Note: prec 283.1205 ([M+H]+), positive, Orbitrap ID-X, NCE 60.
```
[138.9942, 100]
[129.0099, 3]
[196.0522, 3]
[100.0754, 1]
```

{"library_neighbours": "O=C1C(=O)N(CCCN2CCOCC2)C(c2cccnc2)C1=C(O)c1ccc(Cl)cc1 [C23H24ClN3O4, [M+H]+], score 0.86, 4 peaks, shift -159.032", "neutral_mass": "282.1135", "candidate_formulas": "C14H19ClN2O2 (-1.0 ppm), C9H20Cl2N6 (+2.0 ppm), C9H16F2N4O4 (-2.6 ppm), C12H23FO2S2 (+3.1 ppm), C7H19ClN8S (-3.4 ppm); 12 CHNOPSFCl formulas within 5 ppm", "formula": "C14H19ClN2O2", "class": "Benzenoids > Benzene and substituted derivatives > Benzoic acids and derivatives", "smiles": "O=C(NCCCN1CCOCC1)c1ccc(Cl)cc1", "name": "Eprobemide"}
